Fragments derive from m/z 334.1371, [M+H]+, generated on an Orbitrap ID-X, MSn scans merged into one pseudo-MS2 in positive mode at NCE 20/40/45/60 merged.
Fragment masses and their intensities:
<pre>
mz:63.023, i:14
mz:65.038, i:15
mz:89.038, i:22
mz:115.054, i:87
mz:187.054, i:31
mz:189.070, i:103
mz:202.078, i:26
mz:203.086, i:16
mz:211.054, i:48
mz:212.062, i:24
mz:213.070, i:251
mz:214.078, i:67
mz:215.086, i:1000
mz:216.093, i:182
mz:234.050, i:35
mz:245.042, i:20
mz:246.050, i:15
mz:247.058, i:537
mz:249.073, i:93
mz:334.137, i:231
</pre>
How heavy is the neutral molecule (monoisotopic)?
333.1300
Elemental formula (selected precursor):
C20H20N3S+
Assigned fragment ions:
249.073 C17H13S+, 247.058 C17H11S+, 234.050 C16H10S+
Looking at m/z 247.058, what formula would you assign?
C17H11S+
Name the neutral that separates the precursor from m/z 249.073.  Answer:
C3H7N3
Determine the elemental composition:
C20H19N3S
rdbe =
13
Which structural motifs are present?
guanidine; benzene ring
Putative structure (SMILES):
c1ccc(Sc2cccc3ccccc23)c(CNC2=NCCN2)c1
